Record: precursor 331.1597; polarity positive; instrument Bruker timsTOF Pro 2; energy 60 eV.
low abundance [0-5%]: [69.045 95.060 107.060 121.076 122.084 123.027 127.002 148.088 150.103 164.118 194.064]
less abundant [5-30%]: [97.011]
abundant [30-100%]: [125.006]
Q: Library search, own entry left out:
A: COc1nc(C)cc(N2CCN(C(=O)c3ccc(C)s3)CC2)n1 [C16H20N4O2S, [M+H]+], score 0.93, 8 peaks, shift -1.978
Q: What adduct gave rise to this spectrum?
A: [M+H]+
Q: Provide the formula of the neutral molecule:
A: C17H22N4OS
Q: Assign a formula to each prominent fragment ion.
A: 194.064 C10H12NOS+, 125.006 C6H5OS+, 97.011 C5H5S+
Q: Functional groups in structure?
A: amide; piperazine; thiophene; pyrimidine
Q: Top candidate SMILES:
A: N1(c2ccnc(C(C)C)n2)CCN(C(=O)c2ccc(C)s2)CC1
